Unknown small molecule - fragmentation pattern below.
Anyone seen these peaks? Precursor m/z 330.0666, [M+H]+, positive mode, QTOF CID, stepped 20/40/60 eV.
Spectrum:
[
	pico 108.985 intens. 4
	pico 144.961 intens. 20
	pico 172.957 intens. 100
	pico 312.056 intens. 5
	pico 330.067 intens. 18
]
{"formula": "C15H17Cl2NO3", "groups": "carboxylic acid; amide; benzene ring; aryl chloride", "smiles": "O=C(O)CC1CCCN(C(=O)c2ccc(Cl)cc2Cl)CC1"}
